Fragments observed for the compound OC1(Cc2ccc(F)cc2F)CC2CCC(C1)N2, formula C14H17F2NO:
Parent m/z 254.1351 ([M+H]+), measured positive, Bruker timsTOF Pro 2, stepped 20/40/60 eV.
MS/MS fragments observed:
msms = [(254.136,1.000),(153.051,0.026),(141.015,0.022),(127.036,0.708),(107.030,0.027),(101.020,0.034),(94.065,0.024),(84.081,0.046),(82.065,0.022),(79.054,0.036),(77.039,0.026)]
